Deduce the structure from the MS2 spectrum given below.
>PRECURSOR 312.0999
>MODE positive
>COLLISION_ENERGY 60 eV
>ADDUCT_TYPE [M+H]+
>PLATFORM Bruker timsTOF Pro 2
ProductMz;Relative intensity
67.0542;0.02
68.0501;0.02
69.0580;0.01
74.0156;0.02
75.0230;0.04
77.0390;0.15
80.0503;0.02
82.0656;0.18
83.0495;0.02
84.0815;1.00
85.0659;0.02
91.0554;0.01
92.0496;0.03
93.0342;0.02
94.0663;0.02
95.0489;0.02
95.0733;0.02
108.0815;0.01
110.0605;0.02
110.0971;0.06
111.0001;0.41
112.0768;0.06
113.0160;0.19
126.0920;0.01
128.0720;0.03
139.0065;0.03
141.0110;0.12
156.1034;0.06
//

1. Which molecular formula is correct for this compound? C15H18ClNO4
2. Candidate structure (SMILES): CC1(C(=O)O)CCN(C(=O)CCOc2ccccc2Cl)C1
